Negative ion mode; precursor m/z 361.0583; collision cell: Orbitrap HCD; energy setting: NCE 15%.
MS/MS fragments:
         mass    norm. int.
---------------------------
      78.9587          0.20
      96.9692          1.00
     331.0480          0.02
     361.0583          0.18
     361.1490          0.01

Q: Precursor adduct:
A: [M-H]-
Q: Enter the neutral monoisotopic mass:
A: 362.0668
Q: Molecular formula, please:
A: C16H15N2O6P
Q: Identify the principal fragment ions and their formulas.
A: 96.9692 H2O4P-, 78.9587 O3P-
Q: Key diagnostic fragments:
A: 96.9692 = dihydrogen phosphate, 78.9587 = metaphosphate
Q: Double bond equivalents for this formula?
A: 11
Q: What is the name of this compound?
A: Fosphenytoin
Q: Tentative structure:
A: O=C1NC(c2ccccc2)(c2ccccc2)C(=O)N1COP(=O)(O)O
